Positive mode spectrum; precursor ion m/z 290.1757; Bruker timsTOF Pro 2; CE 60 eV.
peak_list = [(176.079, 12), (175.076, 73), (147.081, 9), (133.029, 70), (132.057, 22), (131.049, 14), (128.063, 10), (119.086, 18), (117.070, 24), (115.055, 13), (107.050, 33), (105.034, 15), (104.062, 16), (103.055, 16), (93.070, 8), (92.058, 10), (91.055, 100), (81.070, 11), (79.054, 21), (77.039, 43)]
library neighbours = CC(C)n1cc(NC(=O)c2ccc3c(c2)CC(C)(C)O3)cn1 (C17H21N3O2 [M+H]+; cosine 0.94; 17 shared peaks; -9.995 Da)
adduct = [M+H]+
formula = C17H23NO3
fragments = 175.076 C11H11O2+, 133.029 C8H5O2+, 132.057 C9H8O+, 117.070 C9H9+, 107.050 C7H7O+, 91.055 C7H7+, 79.054 C6H7+, 77.039 C6H5+
diagnostic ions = 105.034 = benzoyl, 91.055 = benzyl/tropylium, 77.039 = phenyl
rdbe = 7
groups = amide; alcohol; benzene ring
smiles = CC1(C)Cc2cc(C(=O)NC3CCC(CO)C3)ccc2O1
name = N-[(1S,3R)-3-(hydroxymethyl)cyclopentyl]-2,2-dimethyl-2,3-dihydro-1-benzofuran-5-carboxamide
